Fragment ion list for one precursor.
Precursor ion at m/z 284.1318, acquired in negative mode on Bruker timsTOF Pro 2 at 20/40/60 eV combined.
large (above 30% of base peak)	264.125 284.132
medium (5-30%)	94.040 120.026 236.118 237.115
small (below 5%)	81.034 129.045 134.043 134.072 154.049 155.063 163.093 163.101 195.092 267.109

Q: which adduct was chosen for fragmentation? [M-H]-
Mass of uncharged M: 285.1390
Molecular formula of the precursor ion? C15H15FN5-
Interpreted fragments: 264.125 C15H14N5-, 237.115 C14H13N4-, 134.072 C7H8N3-, 134.043 C8H5FN-, 129.045 C8H5N2-, 120.026 C7H3FN-, 94.040 C4H4N3-, 81.034 C3H3N3-
Deduce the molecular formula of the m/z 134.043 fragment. C8H5FN-
Neutral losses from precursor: FH (hydrogen fluoride) to 264.125
Provide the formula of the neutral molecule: C15H16FN5
Index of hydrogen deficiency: 10
Functional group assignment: tertiary amine; nitrile; benzene ring; piperidine; aryl fluoride
Structure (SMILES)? N#Cc1ccc(F)cc1CN1CCCCC1c1nc[nH]n1
Compound: 4-fluoro-2-{[2-(1H-1,2,4-triazol-3-yl)piperidin-1-yl]methyl}benzonitrile
